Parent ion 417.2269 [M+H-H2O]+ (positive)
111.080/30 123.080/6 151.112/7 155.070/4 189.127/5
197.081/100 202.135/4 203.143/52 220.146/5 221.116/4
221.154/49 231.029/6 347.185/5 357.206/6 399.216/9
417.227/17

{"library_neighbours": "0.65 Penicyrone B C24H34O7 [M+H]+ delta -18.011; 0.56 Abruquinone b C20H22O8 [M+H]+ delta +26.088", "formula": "C24H34O7", "fragments": "399.216 C24H31O5+; 221.154 C14H21O2+; 203.143 C14H19O+; 197.081 C10H13O4+; 111.080 C7H11O+", "class": "Fatty Acyls / Fatty alcohols", "np_class": "Polyketides; Linear polyketides; Open-chain polyketides", "name": "Verrucosidinol", "smiles": "COc1c(C)c(C(C)(O)C(O)C(C)=CC(C)=CC2(C)OC(C)C3(C)OC23)oc(=O)c1C", "reported_from": "Penicillium aurantiogriseum", "instrument": "Orbitrap ID-X", "collision_energy": "15% (normalized)"}
